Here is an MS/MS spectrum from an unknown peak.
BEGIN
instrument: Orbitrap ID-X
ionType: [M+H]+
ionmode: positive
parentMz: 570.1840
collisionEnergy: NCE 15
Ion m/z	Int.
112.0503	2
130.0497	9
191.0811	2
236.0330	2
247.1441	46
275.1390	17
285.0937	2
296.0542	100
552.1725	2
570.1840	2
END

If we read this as [M+H]+, the neutral should be 570.1840 - 1.0073 = 569.1767 Da.
292 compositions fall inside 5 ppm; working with C26H27F4N3O7 (-3.1 ppm; RDBE 13).
The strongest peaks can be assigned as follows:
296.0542 C11H10F4NO4+, loss of C15H18N2O3
275.1390 C15H19N2O3+, loss of C11H9F4NO4
247.1441 C14H19N2O2+, loss of C12H9F4NO5
130.0497 C5H8NO3+, loss of C21H20F4N2O4
These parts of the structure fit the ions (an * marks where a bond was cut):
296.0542 *NC(CC(=O)O)C(=O)COc1c(F)c(F)cc(F)c1F
275.1390 *C(=O)C(C)NC(=O)C(=O)Nc1ccccc1C(C)(C)C
247.1441 *C(C)NC(=O)C(=O)Nc1ccccc1C(C)(C)C
130.0497 *CC(=O)C(CC(=O)O)N*
Chemical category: Hybrid peptides
The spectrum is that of Emricasan, C26H27F4N3O7, SMILES N(C(=O)C(C)NC(=O)C(=O)Nc1ccccc1C(C)(C)C)C(CC(=O)O)C(=O)COc1c(F)c(F)cc(F)c1F.
